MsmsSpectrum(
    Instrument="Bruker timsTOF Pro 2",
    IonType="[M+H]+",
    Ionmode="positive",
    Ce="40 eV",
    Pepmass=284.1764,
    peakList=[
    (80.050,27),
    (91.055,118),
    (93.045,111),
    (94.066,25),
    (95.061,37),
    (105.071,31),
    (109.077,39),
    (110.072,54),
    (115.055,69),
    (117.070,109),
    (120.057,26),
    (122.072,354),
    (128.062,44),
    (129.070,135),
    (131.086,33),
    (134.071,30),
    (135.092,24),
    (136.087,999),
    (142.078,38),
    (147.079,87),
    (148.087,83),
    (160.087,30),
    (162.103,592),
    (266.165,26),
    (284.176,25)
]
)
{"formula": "C17H21N3O", "smiles": "c1cnc(N2CCC(c3ccccc3)C(CO)C2)nc1C"}
